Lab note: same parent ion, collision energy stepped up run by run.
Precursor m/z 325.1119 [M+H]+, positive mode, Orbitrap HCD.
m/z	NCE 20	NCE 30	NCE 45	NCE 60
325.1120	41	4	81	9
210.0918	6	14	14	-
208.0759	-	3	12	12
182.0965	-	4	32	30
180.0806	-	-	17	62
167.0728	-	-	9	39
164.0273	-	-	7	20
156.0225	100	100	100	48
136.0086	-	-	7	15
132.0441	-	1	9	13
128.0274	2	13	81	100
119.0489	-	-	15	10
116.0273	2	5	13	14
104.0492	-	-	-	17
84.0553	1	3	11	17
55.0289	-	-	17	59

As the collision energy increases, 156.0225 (C5H6N3OS+) gives way to 128.0274 (C4H6N3S+) as the dominant ion.
1. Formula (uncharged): C17H16N4OS
2. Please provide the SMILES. Cn1cnnc1SCC(=O)N(c1ccccc1)c1ccccc1
